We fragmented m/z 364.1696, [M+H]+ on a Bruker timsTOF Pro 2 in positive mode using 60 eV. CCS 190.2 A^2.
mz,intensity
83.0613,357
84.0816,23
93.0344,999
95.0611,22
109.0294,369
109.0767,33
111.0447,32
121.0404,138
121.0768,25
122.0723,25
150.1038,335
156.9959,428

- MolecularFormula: C18H25N3O3S
- Detected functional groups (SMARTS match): sulfonamide; benzene ring; piperidine; pyrazole
- Can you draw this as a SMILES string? CC(C)Oc1ccc(S(=O)(=O)N2CCCCC2c2ccnn2C)cc1
